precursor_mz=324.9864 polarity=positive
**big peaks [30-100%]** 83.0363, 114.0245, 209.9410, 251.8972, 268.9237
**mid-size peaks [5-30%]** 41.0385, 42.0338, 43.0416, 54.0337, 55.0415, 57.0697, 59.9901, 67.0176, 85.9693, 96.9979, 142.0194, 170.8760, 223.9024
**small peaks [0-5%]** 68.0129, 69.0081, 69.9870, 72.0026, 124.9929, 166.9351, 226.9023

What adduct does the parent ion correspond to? [M+H]+
Neutral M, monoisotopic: 323.9793
Determine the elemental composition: C9H13IN2OS
For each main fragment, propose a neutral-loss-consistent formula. 268.9237 C5H6IN2OS+; 251.8972 C5H3INOS+; 114.0245 C4H6N2S+
Report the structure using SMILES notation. CCCCSc1nc(=O)c(I)c(C)[nH]1
Which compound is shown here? 2-(butylsulfanyl)-5-iodo-6-methyl-4-pyrimidinol
Instrument: Orbitrap ID-X
Energy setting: NCE 60%
